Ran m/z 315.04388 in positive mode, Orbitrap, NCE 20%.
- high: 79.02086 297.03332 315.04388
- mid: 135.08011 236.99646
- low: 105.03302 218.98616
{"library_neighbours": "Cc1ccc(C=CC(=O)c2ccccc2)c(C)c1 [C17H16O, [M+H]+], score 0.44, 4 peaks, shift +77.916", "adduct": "[M+H]+", "formula": "C15H10N2O4S", "diagnostic_ions": "105.03302 = benzoyl", "smiles": "Nc1c(C(=O)c2ccccc2)sc2[nH]c(=O)c(C(=O)O)cc12"}
